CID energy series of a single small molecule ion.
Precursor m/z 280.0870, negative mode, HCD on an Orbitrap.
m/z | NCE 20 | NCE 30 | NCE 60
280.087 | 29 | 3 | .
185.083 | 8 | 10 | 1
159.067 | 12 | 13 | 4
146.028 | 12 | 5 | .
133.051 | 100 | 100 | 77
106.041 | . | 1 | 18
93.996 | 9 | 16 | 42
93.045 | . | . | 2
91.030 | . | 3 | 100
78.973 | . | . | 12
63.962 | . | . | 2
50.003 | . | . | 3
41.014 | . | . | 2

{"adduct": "[M-H]-", "fragments": "185.083 C10H9N4-; 159.067 C8H7N4-; 146.028 C5H8NO2S-; 133.051 C6H5N4-; 93.996 CH4NO2S-; 78.973 HNO2S-", "formula": "C11H15N5O2S", "smiles": "n1cnc(NC2CC(NS(C)(=O)=O)C2)c2cc[nH]c12"}
